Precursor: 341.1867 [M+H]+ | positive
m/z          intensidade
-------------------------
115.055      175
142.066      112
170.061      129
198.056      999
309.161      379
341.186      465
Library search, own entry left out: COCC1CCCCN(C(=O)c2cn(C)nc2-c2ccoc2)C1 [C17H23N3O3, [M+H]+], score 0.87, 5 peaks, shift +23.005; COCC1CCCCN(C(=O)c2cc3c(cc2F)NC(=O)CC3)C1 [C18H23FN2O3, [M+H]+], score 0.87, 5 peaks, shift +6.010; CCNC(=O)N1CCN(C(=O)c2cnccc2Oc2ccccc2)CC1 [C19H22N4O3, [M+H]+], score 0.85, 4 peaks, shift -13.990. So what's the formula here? C20H24N2O3. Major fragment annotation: 309.161 C19H21N2O2+, 198.056 C12H8NO2+, 170.061 C11H8NO+, 142.066 C10H8N+. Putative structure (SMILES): c1ccc(Oc2ccccc2)c(C(=O)N2CCCCC(COC)C2)n1. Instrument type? Bruker timsTOF Pro 2. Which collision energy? 20/40/60 eV combined. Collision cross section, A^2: 178.9.
